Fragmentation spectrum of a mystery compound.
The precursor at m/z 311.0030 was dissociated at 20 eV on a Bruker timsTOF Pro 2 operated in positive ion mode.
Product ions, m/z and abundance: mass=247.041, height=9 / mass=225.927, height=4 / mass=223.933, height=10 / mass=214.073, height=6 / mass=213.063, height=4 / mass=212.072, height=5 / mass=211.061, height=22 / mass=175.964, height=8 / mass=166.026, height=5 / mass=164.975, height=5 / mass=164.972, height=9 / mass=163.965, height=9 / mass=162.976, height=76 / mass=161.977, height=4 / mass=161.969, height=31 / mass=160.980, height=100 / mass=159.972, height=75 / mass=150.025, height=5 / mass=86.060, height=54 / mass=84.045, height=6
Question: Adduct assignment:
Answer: [M+H]+
Question: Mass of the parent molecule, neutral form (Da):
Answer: 309.9946
Question: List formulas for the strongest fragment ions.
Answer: 223.933 C6H4Cl2NO2S+; 161.977 C5H5ClNOS+; 159.972 C6H4Cl2N+; 86.060 C4H8NO+; 84.045 C4H6NO+
Question: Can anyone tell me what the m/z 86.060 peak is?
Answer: C4H8NO+
Question: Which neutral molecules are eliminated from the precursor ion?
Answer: C4H9NO (morpholine) to 223.933
Question: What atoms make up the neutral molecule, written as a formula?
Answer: C10H12Cl2N2O3S
Question: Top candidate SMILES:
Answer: O=S(=O)(Nc1ccc(Cl)c(Cl)c1)N1CCOCC1
